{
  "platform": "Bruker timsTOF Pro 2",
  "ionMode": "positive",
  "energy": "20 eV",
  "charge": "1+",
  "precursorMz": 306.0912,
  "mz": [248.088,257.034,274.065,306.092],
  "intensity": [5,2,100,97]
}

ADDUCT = [M+H]+
CANDIDATE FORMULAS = C14H15N3O3S (+1.7 ppm), C11H13F2N3O5 (+5.2 ppm), C9H21FNO5PS (-7.5 ppm); 52 CHNOPSFCl formulas within 10 ppm
FORMULA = C14H15N3O3S
PRECURSOR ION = C14H16N3O3S+
FRAGMENTS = 274.065 C13H12N3O2S+, 248.088 C12H14N3OS+
SMILES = COC(=O)c1cc(C)nc2nc(SCC(=C)C)[nH]c(=O)c12
